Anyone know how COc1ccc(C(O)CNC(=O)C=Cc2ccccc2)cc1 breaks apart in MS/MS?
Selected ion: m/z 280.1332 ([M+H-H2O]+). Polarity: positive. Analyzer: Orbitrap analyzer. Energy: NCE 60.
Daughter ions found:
# S (30-100%)
103.0541 131.0490
# M (5-30%)
95.0489
